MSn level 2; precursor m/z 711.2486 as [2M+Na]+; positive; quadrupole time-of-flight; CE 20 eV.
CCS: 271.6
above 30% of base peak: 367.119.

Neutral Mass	344.1285
Formula	C17H17FN4O3
